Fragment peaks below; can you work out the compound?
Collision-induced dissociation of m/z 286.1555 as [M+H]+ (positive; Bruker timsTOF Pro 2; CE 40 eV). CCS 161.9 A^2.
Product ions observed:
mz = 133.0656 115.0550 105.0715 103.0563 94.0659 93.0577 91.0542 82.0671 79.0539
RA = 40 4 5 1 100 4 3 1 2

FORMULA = C16H19N3O2
NAME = 1-[(1R,2S)-2-hydroxy-2,3-dihydro-1H-inden-1-yl]-3-[(1-methyl-1H-pyrrol-2-yl)methyl]urea
SMILES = C(NC(=O)NC1c2ccccc2CC1O)c1cccn1C
